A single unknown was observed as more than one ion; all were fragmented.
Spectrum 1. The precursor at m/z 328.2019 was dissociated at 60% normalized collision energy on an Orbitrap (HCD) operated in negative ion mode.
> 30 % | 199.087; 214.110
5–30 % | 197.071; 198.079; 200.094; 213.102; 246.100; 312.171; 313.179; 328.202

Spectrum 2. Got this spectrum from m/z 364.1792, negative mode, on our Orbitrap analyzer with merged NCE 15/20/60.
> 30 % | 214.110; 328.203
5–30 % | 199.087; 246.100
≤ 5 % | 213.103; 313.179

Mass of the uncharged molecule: 329.2092 from 328.2019 as [M-H]-; 329.2098 from 364.1792 as [M+Cl]-.
{"formula": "C19H27N3O2", "fragments": "from the [M+Cl]- precursor, 328.203 C19H26N3O2-, 313.179 C18H23N3O2-, 199.087 C12H11N2O-", "smiles": "Cc1[nH]c2ccc(N(C)C)cc2c(=O)c1CN1CC(C)OC(C)C1"}
